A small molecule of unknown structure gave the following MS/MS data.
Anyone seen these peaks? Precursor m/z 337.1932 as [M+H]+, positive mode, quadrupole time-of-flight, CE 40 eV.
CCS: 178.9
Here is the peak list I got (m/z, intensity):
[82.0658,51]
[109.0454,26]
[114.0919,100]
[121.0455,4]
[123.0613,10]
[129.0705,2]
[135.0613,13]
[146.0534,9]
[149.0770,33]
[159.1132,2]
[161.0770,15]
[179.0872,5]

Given [M+H]+, one obtains M = 337.1932 - 1.0073 = 336.1859 Da.
Mass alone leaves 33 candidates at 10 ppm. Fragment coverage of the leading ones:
C11H25FN8OS +0.9 ppm, 69%
C18H25FN2O3 +3.0 ppm, 97%
C12H26FN6O2P +6.1 ppm, 71%
C11H22F2N8O2 +7.6 ppm, 74%
C13H23F3N6O -7.8 ppm, 74%
C18H25FN2O3 accounts for the largest share of fragment intensity and is selected (+3.0 ppm, RDBE 7).
Candidate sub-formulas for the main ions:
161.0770 C11H10F+, loss of C7H16N2O3
149.0770 C10H10F+, loss of C8H16N2O3
135.0613 C9H8F+, loss of C9H18N2O3
123.0613 C8H8F+, loss of C10H18N2O3
114.0919 C6H12NO+, loss of C12H14FNO2
109.0454 C7H6F+, loss of C11H20N2O3; fluorobenzyl
82.0658 C5H8N+, loss of C13H18FNO3
Give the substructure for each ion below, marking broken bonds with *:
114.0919 *C1CC(OC)CN1C
82.0658 *C1CC(*)N(C)C1
Taken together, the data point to C1COCCC1(NC(=O)C1CC(OC)CN1C)c1cccc(F)c1 (C18H25FN2O3).
